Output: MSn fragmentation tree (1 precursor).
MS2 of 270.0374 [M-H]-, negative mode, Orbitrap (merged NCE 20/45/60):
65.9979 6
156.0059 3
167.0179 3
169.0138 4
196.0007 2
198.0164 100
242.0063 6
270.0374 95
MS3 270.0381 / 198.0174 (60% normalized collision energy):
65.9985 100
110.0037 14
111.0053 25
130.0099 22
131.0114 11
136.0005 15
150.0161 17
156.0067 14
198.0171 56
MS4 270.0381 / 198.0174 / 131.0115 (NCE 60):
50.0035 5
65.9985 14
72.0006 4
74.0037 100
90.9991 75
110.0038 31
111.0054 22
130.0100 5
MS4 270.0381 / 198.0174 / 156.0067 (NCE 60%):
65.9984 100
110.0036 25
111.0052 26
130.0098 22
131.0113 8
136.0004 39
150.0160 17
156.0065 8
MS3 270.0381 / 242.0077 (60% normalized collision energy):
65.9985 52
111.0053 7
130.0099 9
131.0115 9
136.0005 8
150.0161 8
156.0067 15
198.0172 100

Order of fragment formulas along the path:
C12H7F3NO3-, minus C3H4O2 gives C9H3F3NO-, minus C2H2O gives C7HF3N-
C12H7F3NO3-, minus C2H4 gives C10H3F3NO3-
{"formula": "C12H8F3NO3", "smiles": "CCOC(=O)c1c[nH]c2c(F)c(F)c(F)cc2c1=O"}
